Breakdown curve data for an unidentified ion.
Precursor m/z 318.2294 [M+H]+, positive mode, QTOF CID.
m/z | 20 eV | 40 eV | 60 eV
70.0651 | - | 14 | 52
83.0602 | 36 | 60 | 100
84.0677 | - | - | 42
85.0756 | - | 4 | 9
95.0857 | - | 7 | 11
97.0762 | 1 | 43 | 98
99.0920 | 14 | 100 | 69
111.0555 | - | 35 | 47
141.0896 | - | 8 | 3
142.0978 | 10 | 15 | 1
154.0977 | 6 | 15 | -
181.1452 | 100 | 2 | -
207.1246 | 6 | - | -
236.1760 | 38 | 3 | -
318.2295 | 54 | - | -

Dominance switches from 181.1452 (C9H17N4+) to 83.0602 (C4H7N2+) across the collision energy range.
{"fragments": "236.1760 C13H22N3O+, 181.1452 C9H17N4+, 154.0977 C7H12N3O+, 142.0978 C6H12N3O+, 111.0555 C5H7N2O+, 99.0920 C5H11N2+, 97.0762 C5H9N2+, 95.0857 C7H11+", "formula": "C17H27N5O", "smiles": "CN1CCN(C(=O)NCCC2=CCCC2)CC1c1nccn1C"}
